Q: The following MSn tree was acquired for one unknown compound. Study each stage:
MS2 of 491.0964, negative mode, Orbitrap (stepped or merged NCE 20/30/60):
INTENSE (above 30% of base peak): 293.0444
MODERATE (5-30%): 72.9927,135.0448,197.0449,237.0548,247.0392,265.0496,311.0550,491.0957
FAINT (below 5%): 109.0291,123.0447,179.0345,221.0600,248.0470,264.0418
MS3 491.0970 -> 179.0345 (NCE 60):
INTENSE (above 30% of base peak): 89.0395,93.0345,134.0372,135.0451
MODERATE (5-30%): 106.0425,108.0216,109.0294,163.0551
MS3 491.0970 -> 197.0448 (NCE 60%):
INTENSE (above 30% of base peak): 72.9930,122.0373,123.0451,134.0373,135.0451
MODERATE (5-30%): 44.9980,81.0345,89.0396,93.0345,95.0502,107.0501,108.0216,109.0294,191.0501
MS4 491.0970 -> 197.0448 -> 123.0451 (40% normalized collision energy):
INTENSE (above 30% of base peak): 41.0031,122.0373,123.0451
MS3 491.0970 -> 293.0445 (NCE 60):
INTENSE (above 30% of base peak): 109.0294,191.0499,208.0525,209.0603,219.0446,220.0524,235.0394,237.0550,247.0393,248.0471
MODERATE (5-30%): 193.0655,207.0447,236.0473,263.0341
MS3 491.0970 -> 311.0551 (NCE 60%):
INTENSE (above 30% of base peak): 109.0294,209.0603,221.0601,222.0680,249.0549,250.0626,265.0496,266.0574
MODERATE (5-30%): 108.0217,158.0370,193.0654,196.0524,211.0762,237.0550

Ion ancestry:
C26H19O10- -(C17H12O6)-> C9H7O4-
C26H19O10- -(C17H10O5)-> C9H9O5- -(C2H2O3)-> C7H7O2-
C26H19O10- -(C9H10O5)-> C17H9O5-
C26H19O10- -(C9H8O4)-> C17H11O6-
- Ionization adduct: [M-H]-
- Best-fit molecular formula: C26H20O10
- NP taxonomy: Shikimates and Phenylpropanoids / Lignans
- Canonical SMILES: O=C(C=Cc1ccc(O)c2oc(-c3ccc(O)c(O)c3)cc12)OC(Cc1ccc(O)c(O)c1)C(=O)O
- Molecule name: Salvianolic acid C
